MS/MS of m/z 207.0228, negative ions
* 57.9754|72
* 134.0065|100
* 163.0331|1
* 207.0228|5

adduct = [M-H]-
formula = C9H8N2O2S
smiles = O=C(O)CNc1nc2ccccc2s1
instrument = Orbitrap ID-X, MSn scans merged into one pseudo-MS2
collision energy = stepped or merged NCE 20/30/40/60
